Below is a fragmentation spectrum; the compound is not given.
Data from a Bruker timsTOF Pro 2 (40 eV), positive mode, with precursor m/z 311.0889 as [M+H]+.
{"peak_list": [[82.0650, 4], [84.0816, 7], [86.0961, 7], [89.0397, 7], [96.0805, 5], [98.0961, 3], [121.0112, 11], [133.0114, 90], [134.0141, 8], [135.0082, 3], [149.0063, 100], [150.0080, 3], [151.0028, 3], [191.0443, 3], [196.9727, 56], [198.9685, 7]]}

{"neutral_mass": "310.0810", "precursor_ion": "C14H19N2O2S2+", "fragments": "196.9727 C8H5O2S2+; 133.0114 C8H5S+; 96.0805 C6H10N+; 86.0961 C5H12N+; 84.0816 C5H10N+; 82.0650 C5H8N+", "formula": "C14H18N2O2S2", "rdbe": "7", "groups": "tertiary amine; sulfonamide; benzene ring; thiophene", "smiles": "S(=O)(=O)(c1csc2ccccc12)N1CC(CN(C)C)C1", "name": "{[1-(1-benzothiophene-3-sulfonyl)azetidin-3-yl]methyl}dimethylamine"}
